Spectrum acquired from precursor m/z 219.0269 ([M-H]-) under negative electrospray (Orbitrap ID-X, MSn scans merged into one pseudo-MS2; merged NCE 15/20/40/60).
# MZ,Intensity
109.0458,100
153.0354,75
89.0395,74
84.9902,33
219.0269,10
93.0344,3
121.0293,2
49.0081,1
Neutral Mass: 220.0347
Formula: C9H7F3O3
Smiles: O=C(O)c1ccc(COC(F)(F)F)cc1
Name: 4-[(TRIFLUOROMETHOXY)METHYL]BENZOIC ACID
